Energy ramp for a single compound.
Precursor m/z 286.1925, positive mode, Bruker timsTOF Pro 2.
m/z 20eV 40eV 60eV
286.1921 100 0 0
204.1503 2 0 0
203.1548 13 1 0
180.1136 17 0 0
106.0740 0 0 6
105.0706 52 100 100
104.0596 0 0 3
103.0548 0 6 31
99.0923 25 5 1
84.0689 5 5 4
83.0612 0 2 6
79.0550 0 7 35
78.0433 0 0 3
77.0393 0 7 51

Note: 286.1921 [C17H24N3O+] is the top peak at low CE, replaced by 105.0706 [C8H9+] once the energy is high.
How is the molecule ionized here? [M+H]+. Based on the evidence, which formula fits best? C17H23N3O. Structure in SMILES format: Cc1cc(CN2CCN(Cc3ccccc3C)CC2)no1. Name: 1-[(5-methyl-1,2-oxazol-3-yl)methyl]-4-[(2-methylphenyl)methyl]piperazine.
